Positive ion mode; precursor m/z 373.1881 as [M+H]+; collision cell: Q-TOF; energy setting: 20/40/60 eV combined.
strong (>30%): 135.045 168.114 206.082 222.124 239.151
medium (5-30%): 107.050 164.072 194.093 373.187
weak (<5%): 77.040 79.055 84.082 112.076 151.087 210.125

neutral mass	372.1798
formula	C19H24N4O4
rdbe	10
name	2-hydroxy-4-methyl-N-{3-[4-(3-methyl-1,2,4-oxadiazol-5-yl)piperidin-1-yl]-3-oxopropyl}benzamide
smiles	Cc1ccc(C(=O)NCCC(=O)N2CCC(c3nc(C)no3)CC2)c(O)c1
